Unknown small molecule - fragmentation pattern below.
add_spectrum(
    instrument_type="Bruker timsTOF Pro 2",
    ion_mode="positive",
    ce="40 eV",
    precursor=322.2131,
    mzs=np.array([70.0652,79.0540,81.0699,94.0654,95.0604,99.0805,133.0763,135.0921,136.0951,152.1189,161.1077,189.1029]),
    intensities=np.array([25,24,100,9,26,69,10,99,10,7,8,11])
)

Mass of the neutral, [M+H]+ basis: 322.2131 - 1.0073 = 321.2058 Da
Got 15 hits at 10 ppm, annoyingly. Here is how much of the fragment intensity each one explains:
C17H27N3O3 +1.8 ppm, 97%
C15H24FN7 -5.9 ppm, 80%
C10H24FN9O2 +6.6 ppm, 71%
Final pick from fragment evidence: C17H27N3O3, at +1.8 ppm, RDBE 6.
Annotated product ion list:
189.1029 C11H13N2O+, loss of C6H15NO2
135.0921 C8H11N2+, loss of C9H17NO3
133.0763 C8H9N2+, loss of C9H19NO3
99.0805 C6H11O+, loss of C11H17N3O2
95.0604 C5H7N2+, loss of C12H21NO3
94.0654 C6H8N+, loss of C11H20N2O3
81.0699 C6H9+, loss of C11H19N3O3
79.0540 C6H7+, loss of C11H21N3O3
70.0652 C4H8N+, loss of C13H20N2O3; pyrrolinium (proline/pyrrolidine immonium)
Annotation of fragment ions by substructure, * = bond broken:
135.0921 *CCCC(*)c1cnn(C)c1
133.0763 *CCCC(*)c1cnn(C)c1
99.0805 *CC1CCCCO1
95.0604 *C(*)c1cnn(C)c1
Candidate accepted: CC(OCC1CCCCO1)C(=O)N1CCCC1c1cnn(C)c1, C17H27N3O3.
